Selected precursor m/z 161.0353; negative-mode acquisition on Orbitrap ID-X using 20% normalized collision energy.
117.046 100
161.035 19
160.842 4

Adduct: [M-H]-
Candidate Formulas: C8H6N2O2 (-2.2 ppm)
Formula: C8H6N2O2
Neutral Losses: CO2 (carbon dioxide) to 117.046
Rdbe: 7
Smiles: O=C(O)c1cccc2cn[nH]c12
Name: 1H-Indazole-7-carboxylic acid
